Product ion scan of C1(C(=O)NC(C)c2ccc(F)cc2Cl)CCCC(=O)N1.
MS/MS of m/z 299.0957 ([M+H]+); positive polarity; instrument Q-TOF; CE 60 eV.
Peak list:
[74.0152 <4.3> [C6H2+] 75.0227 <23.7> [C6H3+] 95.0289 <6.8> [C6H4F+] 96.0357 <3.8> [C6H5F+] 98.0597 <8.3> [C5H8NO+] 101.0387 <100.0> [C8H5+] 121.0451 <27.9> [C8H6F+] 122.0521 <15.9> [C8H7F+] 129.0453 <5.1> 137.0152 <10.9> [C8H6Cl+] 157.0215 <8.5> [C8H7ClF+]]
Ion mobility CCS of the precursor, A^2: 173.0
